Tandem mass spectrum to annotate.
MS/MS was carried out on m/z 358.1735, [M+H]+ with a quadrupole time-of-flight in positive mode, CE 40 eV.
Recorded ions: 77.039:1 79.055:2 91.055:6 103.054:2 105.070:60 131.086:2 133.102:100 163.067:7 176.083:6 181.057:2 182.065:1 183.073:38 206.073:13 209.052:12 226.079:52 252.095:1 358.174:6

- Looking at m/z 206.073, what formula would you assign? C10H9FN3O+
- What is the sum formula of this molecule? C20H21F2N3O
- Notes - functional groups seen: amide, benzene ring, imidazole
- Structure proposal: CCc1ccc(C(C)NC(=O)c2ccc3c(c2)nc(C(F)F)n3C)cc1
- Identified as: 2-(difluoromethyl)-N-[1-(4-ethylphenyl)ethyl]-1-methyl-1H-1,3-benzodiazole-5-carboxamide
